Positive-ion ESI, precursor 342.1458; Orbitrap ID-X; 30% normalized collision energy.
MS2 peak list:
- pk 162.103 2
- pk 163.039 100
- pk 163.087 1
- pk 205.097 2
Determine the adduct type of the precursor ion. [M+H]+
Formulas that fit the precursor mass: C19H15N7 (-1.1 ppm), C18H19N3O4 (+2.8 ppm), C9H24N7O3PS (-4.0 ppm), C16H16FN7O (-4.4 ppm), C10H23N5O6S (+4.7 ppm); 25 CHNOPSFCl formulas within 5 ppm
Determine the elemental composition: C18H19N3O4
Annotated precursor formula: C18H20N3O4+
What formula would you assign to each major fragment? 163.039 C9H7O3+
Identify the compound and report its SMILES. Cc1ccc(C(=O)NCCNC(=O)c2ccc3c(c2)OCCO3)cn1
